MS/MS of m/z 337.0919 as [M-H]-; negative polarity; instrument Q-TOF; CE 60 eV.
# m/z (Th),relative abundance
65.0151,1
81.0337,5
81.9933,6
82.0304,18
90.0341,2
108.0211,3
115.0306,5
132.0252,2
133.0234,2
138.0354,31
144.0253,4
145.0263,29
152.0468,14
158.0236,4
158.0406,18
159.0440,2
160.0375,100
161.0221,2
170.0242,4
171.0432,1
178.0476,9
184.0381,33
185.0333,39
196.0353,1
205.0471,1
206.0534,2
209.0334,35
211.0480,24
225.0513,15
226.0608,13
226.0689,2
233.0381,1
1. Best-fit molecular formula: C15H13F3N4O2
2. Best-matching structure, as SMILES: O=C1CCC(C(=O)Nc2ccn(-c3cccc(C(F)(F)F)c3)n2)N1
